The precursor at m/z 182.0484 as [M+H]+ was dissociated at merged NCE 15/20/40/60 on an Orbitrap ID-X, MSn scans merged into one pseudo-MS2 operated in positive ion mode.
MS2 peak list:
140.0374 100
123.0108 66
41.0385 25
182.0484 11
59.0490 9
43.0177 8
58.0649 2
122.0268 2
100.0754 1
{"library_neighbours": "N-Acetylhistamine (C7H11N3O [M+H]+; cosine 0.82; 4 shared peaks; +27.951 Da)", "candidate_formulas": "C5H11NO4S (+1.4 ppm), C8H8ClN3 (+2.5 ppm), C5H9ClFN3O (-3.8 ppm); 4 CHNOPSFCl formulas within 5 ppm", "formula": "C5H11NO4S", "fragments": "140.0374 C3H10NO3S+; 123.0108 C3H7O3S+; 43.0177 C2H3O+; 41.0385 C3H5+", "name": "Acamprosate", "smiles": "CC(=O)NCCCS(=O)(=O)O"}
